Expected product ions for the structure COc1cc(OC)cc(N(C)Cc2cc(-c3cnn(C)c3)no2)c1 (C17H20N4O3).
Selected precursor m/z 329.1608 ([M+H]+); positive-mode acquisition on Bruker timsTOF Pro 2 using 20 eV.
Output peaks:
122.072 3 C6H8N3+
138.092 4 C8H12NO+
162.067 6 C8H8N3O+
166.086 2 C9H12NO2+
167.095 100
180.103 82 C10H14NO2+
206.081 3
208.098 4
301.166 3 C16H21N4O2+
329.161 57 C17H21N4O3+
CCS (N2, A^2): 185.1
